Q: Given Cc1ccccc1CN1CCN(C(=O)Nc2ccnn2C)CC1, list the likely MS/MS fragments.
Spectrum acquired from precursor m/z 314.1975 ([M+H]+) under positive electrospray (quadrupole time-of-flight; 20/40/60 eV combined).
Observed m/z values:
>30% at m/z 105.0703 124.0509 191.1545.
5-30% at m/z 77.0391 79.0548 103.0548.
<5% at m/z 85.0765.
CCS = 178.6
